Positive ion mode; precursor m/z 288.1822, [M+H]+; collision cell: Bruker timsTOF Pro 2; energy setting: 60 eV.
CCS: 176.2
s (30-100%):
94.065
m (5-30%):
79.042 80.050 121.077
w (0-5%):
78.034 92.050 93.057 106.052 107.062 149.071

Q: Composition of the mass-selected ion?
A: C15H22N5O+
Q: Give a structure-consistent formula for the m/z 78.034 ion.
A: C5H4N+
Q: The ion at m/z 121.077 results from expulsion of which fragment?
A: C8H13N3O
Q: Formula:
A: C15H21N5O
Q: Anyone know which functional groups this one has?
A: amide, pyridine, imidazole
Q: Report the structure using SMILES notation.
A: CC(CNC(=O)c1ccnc(N(C)C)c1)Cn1ccnc1
